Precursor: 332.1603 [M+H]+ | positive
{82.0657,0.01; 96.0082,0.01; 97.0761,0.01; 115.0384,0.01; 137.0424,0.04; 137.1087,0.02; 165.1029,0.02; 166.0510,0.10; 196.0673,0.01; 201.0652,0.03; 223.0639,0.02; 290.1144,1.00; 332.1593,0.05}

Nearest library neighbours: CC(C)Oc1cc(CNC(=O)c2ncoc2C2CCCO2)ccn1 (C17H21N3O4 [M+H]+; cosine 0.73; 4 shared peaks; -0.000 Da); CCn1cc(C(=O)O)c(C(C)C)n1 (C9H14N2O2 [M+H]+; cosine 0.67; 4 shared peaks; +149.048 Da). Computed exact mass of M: 331.1532. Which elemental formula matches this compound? C17H21N3O4. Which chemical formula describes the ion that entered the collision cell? C17H22N3O4+. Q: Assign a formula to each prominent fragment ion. 290.1144 C14H16N3O4+. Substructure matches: carboxylic acid; amide; pyridine; piperazine. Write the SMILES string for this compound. CC1(C)CN(C(=O)C2CC2)CCN1C(=O)c1ccc(C(=O)O)cn1. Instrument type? Bruker timsTOF Pro 2. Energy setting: 20 eV. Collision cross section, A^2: 180.1.
